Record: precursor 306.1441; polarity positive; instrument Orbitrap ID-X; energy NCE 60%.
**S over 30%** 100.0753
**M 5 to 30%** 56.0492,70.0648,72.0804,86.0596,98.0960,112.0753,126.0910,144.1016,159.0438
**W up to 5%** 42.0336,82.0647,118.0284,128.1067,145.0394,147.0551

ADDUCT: [M+H]+
CANDIDATE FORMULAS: C10H20ClN7O2 (+0.4 ppm), C15H19N3O4 (-2.4 ppm), C15H22ClF2NO (+3.4 ppm), C14H22F2NO2P (+3.9 ppm); 12 CHNOPSFCl formulas within 5 ppm
FORMULA: C15H19N3O4
DIAGNOSTIC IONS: 100.0753 = methylene-morpholinium
SMILES: c1(OCC(O)CN2CCOCC2)ccc(-c2nnco2)cc1
